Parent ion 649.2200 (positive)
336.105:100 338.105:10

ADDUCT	[2M+Na]+
FORMULA	C15H20FNO3S
INSTRUMENT	Bruker timsTOF Pro 2
COLLISION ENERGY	40 eV
CCS	243.0
